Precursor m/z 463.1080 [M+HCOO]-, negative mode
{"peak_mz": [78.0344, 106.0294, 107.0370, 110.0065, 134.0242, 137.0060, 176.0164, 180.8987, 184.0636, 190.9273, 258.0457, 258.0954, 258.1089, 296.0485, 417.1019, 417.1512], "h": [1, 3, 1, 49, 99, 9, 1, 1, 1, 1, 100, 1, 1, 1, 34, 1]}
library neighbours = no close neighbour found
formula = C22H18N4O3S
neutral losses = CH2O2 (formic acid from the adduct) to 417.1019
smiles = O=C(CSc1ccncc1)Nc1ccc(OCc2nnc(-c3ccccc3)o2)cc1
name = N-{4-[(5-PHENYL-1,3,4-OXADIAZOL-2-YL)METHOXY]PHENYL}-2-(PYRIDIN-4-YLSULFANYL)ACETAMIDE
instrument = Orbitrap ID-X
collision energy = stepped or merged NCE 15/20/60
